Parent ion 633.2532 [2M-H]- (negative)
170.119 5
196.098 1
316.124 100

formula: C14H23NO5S
fragments: 316.124 C14H22NO5S-; 170.119 C9H16NO2-
smiles: O=C(NCC(C(=O)O)C1CCCCC1)C1CCCS1(=O)=O
name: 2-cyclohexyl-3-[(1,1-dioxo-1lambda6-thiolan-2-yl)formamido]propanoic acid
instrument: Bruker timsTOF Pro 2
collision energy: 40 eV
ccs: 245.9
